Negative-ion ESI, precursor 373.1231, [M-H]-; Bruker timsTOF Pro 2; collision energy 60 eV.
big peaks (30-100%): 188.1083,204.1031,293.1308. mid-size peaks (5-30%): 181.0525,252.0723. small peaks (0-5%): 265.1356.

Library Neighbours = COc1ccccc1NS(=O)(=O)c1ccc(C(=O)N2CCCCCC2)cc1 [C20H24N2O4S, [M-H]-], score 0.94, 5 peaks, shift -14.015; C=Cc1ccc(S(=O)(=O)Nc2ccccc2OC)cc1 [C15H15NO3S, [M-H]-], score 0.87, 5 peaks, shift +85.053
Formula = C19H22N2O4S
Fragments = 252.0723 C12H14NO3S-, 188.1083 C12H14NO-
Smiles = COc1ccccc1NS(=O)(=O)c1ccc(C(=O)N2CCCCC2)cc1
